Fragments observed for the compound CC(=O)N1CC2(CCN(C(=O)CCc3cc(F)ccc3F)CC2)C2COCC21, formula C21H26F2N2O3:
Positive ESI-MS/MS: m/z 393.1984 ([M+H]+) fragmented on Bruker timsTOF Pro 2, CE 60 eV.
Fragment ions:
- 96.0816 → 28 <C6H10N+>
- 101.0394 → 40
- 108.0814 → 25
- 121.0449 → 46 <C8H6F+>
- 122.0971 → 47
- 127.0364 → 31 <C7H5F2+>
- 136.1126 → 18 <C9H14N+>
- 141.0514 → 100 <C8H7F2+>
- 152.1066 → 25 <C9H14NO+>
- 166.1231 → 66 <C10H16NO+>
- 183.1494 → 96 <C10H19N2O+>
- 225.1602 → 28 <C12H21N2O2+>
